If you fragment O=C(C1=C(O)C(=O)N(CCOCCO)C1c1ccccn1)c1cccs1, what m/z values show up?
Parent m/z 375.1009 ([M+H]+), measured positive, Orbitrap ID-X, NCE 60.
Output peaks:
strong [> 30 %]: 110.9899 [C5H3OS+], 160.0393 [C9H6NO2+]
medium [5–30 %]: 104.0494 [C7H6N+], 110.0601 [C6H8NO+], 132.0444 [C8H6NO+], 133.0761 [C8H9N2+], 171.0555 [C10H7N2O+], 173.0712 [C10H9N2O+], 174.0374, 201.0661 [C11H9N2O2+], 202.0739, 242.0274 [C13H8NO2S+]
weak [≤ 5 %]: 198.0374 [C12H8NS+], 201.0299 [C10H5N2O3+], 229.0612 [C12H9N2O3+], 247.0717 [C12H11N2O4+]
